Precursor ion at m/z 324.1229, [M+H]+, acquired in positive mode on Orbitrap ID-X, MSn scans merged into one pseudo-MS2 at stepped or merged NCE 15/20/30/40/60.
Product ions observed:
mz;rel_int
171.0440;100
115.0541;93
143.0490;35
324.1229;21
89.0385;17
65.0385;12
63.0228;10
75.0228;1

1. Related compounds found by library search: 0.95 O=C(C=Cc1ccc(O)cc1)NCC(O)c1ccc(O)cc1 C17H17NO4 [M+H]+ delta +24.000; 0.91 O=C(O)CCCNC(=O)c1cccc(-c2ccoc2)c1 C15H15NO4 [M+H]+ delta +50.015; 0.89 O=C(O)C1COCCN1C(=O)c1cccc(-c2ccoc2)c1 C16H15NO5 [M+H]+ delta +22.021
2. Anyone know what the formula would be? C19H17NO4
3. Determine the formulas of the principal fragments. 171.0440 C11H7O2+, 143.0490 C10H7O+, 115.0541 C9H7+
4. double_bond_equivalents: 12
5. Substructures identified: amide; methoxy; benzene ring
6. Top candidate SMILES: COc1ccc(NC(=O)C2=Cc3ccccc3OC=C2)c(OC)c1
